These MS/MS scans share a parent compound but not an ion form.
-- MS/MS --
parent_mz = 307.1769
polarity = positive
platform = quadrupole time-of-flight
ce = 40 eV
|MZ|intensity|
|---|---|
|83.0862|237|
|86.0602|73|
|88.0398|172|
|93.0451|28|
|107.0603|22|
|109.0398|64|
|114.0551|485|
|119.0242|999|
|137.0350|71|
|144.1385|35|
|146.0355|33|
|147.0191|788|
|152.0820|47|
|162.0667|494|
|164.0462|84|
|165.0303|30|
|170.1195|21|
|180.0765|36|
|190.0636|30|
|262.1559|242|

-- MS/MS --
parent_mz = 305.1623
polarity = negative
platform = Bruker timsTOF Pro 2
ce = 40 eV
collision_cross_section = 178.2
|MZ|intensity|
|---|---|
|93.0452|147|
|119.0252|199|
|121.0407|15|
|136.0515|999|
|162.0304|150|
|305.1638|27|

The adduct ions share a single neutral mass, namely 306.1696 from 307.1769 as [M+H]+; 306.1696 from 305.1623 as [M-H]-.
FORMULA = C15H22N4O3
FRAGMENTS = from the [M+H]+ precursor, 262.1559 C14H20N3O2+; 162.0667 C8H8N3O+; 147.0191 C7H3N2O2+; 119.0242 C6H3N2O+; 114.0551 C5H8NO2+
SMILES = CC(C)CC1COCCN1C(=O)Nc1ccc(C(N)=O)nc1
